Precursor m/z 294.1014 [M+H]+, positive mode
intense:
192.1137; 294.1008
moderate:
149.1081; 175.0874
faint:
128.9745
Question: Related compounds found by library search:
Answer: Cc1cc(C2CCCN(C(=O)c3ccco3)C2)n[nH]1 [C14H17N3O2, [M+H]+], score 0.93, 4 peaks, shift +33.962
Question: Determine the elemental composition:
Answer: C14H16ClN3O2
Question: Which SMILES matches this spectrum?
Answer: Cc1cc(C2CCCN(C(=O)c3ccc(Cl)o3)C2)n[nH]1
Question: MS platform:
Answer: Bruker timsTOF Pro 2
Question: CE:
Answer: 20 eV
Question: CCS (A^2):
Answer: 166.0
